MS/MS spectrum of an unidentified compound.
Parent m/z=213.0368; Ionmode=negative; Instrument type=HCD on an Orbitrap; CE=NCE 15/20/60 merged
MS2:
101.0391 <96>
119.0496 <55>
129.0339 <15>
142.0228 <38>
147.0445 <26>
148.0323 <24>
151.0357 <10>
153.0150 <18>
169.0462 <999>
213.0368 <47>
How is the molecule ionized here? [M-H]-. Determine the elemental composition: C10H8F2O3. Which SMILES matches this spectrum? O1CC(C(=O)O)Cc2cc(F)cc(F)c21.
